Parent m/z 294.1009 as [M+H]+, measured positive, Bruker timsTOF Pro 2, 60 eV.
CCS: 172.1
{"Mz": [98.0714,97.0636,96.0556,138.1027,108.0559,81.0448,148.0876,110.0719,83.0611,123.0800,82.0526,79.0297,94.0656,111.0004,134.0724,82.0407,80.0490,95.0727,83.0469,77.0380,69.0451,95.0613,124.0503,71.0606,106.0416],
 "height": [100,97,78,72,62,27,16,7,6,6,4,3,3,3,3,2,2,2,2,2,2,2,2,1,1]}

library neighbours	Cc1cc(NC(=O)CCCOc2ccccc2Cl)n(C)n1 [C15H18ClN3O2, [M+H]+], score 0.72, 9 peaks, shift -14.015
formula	C14H16ClN3O2
fragments	138.1027 C7H12N3+; 98.0714 C4H8N3+; 96.0556 C4H6N3+
groups	amide; benzene ring; pyrazole; aryl chloride
name	2-(4-chlorophenoxy)-2-methyl-N-(1-methyl-1H-pyrazol-3-yl)propanamide
smiles	Cn1ccc(NC(=O)C(C)(C)Oc2ccc(Cl)cc2)n1
